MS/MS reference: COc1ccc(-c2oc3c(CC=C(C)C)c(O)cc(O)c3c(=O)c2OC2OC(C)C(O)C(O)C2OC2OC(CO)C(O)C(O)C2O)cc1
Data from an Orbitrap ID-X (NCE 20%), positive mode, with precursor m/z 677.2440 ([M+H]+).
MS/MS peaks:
mz: 57.0332 | height: 0.07; mz: 71.0487 | height: 0.38; mz: 85.0279 | height: 0.89; mz: 127.0385 | height: 0.06; mz: 129.0541 | height: 0.64; mz: 145.0491 | height: 0.06; mz: 147.0646 | height: 0.18; mz: 369.1332 | height: 1.00
